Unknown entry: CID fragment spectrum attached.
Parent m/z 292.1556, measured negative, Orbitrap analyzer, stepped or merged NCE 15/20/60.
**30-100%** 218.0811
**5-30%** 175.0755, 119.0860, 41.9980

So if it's [M-H]-, the molecule itself is 292.1556 + 1.0073 = 293.1629 Da.
Got 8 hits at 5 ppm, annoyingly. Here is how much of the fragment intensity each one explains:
C16H23NO4 +0.6 ppm, 100%
C14H25F2NOS +1.3 ppm, 94%
C9H23N7O2S -1.8 ppm, 100%
C10H24N5O3P +4.1 ppm, 100%
Candidate C16H23NO4 preferred (+0.6 ppm, RDBE 6); candidates such as C9H23N7O2S achieve the same coverage only with more heteroatom kinds.
My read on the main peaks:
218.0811 C12H12NO3-, loss of C4H10O
175.0755 C11H11O2-, loss of C5H11NO2
119.0860 C9H11-, loss of C7H11NO4
41.9980 CNO-, loss of C15H22O3; cyanate
Formula C16H23NO4 - structure Cc1cccc(C)c1CC(NC(=O)OC(C)(C)C)C(=O)O.
